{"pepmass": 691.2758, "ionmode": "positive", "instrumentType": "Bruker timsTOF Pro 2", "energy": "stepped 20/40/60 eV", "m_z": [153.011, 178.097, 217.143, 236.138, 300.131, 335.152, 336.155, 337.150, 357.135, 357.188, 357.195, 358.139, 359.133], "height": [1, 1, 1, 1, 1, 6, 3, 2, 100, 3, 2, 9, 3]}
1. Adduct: [2M+Na]+
2. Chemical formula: C18H23ClN2O2
3. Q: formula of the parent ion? C36H46Cl2N4NaO4+
4. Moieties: amide, benzene ring, pyrrolidine, aryl chloride
5. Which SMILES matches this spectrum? c1(Cl)cc(C)ccc1C(=O)N1CC2CCN(C(C)=O)CCC2C1
